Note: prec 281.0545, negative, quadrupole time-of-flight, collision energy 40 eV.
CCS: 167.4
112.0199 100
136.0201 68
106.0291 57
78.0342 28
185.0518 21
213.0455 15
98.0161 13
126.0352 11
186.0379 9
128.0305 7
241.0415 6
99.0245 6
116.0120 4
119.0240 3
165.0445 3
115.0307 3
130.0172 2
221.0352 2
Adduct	[M-H]-
Neutral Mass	282.0616
Candidate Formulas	C13H9F3N2O2 (+0.6 ppm), C7H15Cl2F3N4 (-2.9 ppm), C16H11FN2S (-3.3 ppm), C13H12F2N2OS (-7.3 ppm), C7H12ClFN6O3 (-9.1 ppm); 47 CHNOPSFCl formulas within 10 ppm
Formula	C13H9F3N2O2
Fragments	213.0455 C12H6FN2O-, 136.0201 C7H3FNO-, 112.0199 C5H3FNO-, 106.0291 C6H4NO-, 78.0342 C5H4N-
Smiles	O=C(Cn1cc(F)ccc1=O)Nc1ccc(F)cc1F
Name	N-(2,4-difluorophenyl)-2-(5-fluoro-2-oxo-1,2-dihydropyridin-1-yl)acetamide
